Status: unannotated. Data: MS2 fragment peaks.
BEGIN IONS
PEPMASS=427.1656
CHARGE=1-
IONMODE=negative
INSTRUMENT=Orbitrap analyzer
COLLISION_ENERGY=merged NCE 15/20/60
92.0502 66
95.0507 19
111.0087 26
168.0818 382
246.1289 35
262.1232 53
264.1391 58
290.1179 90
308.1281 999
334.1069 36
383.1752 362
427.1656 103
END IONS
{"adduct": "[M-H]-", "neutral_mass": "428.1736", "precursor_ion": "C26H23N2O4-", "fragments": "383.1752 C25H23N2O2-, 308.1281 C19H18NO3-, 290.1179 C19H16NO2-, 168.0818 C12H10N-, 92.0502 C6H6N-", "neutral_losses": "CO2 (carbon dioxide) to 383.1752", "formula": "C26H24N2O4", "rdbe": "16", "class": "Carbonyl compounds", "groups": "carboxylic acid, ketone, urea, benzene ring", "smiles": "O=C(Nc1ccccc1)Nc1ccc(-c2ccc(C(=O)C3CCCC3C(=O)O)cc2)cc1"}
